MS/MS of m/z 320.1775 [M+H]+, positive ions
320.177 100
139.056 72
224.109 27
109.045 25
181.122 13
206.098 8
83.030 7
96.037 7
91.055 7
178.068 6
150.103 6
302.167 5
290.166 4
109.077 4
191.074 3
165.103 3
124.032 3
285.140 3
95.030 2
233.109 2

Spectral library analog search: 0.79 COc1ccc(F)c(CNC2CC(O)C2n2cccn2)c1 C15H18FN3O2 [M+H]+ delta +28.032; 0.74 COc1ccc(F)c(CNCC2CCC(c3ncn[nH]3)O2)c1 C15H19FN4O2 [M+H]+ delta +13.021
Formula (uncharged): C17H22FN3O2
Which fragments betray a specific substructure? 109.045 = fluorobenzyl, 91.055 = benzyl/tropylium
So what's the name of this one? (2R,3S)-2-(1,3-dimethyl-1H-pyrazol-4-yl)-N-[(3-fluoro-5-methoxyphenyl)methyl]oxolan-3-amine
Any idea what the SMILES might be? COc1cc(F)cc(CNC2CCOC2c2cn(C)nc2C)c1
Which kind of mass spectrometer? Bruker timsTOF Pro 2
Which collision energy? 20/40/60 eV combined
CCS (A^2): 179.8
